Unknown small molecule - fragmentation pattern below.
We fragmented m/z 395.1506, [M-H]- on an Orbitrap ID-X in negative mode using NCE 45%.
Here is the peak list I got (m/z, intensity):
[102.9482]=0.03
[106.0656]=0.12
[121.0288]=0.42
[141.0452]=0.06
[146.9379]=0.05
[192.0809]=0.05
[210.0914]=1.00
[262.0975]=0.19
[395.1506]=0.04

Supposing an [M-H]- ion, M works out to 395.1506 + 1.0073 = 396.1579 Da.
Of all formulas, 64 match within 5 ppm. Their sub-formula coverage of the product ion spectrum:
C14H18F2N10O2 -0.9 ppm, 96%
C24H20N4O2 -1.9 ppm, 96%
C11H25ClN10O2S +1.9 ppm, 93%
C15H22FN8O2P -2.2 ppm, 96%
C16H22ClFN8O -2.6 ppm, 96%
Parsimony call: C24H20N4O2 (-1.9 ppm, RDBE 17) beats C14H18F2N10O2, which covers the fragments equally but needs more heteroatom kinds.
The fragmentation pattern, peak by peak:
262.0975 C16H12N3O-, loss of C8H7NO
141.0452 C9H5N2-, loss of C15H14N2O2
106.0656 C7H8N-, loss of C17H11N3O2
Substructure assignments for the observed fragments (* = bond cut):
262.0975 *c1cnn(-c2ccccc2)c1NC(=O)c1ccccc1
141.0452 *c1cnn(-c2ccccc2)c1*
106.0656 *Nc1ccccc1C
Pretty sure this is Cc1ccccc1NC(=O)c1cnn(-c2ccccc2)c1NC(=O)c1ccccc1 - formula checks out as C24H20N4O2.
